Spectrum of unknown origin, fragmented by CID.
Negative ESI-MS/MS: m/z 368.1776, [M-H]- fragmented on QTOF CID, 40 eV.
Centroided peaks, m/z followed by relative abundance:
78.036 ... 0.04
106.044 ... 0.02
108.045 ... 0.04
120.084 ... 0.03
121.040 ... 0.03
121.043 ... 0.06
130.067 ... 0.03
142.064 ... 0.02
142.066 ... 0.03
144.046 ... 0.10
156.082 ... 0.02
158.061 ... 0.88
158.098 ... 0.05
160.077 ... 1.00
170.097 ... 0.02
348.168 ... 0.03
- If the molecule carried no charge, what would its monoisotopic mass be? 369.1853
- Elemental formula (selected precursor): C21H23FN3O2-
- Main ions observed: 158.098 C11H12N-, 158.061 C10H8NO-, 108.045 C6H6NO-
- Can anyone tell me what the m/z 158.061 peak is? C10H8NO-
- For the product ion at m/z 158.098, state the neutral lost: C10H11FN2O2
- Suggest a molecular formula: C21H24FN3O2
- Rings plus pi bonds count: 11
- What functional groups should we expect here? amide; benzene ring; pyridine; piperidine; aryl fluoride
- Connectivity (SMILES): CC(Cc1ccccc1F)C(=O)NC1CCN(C(=O)c2ccncc2)CC1
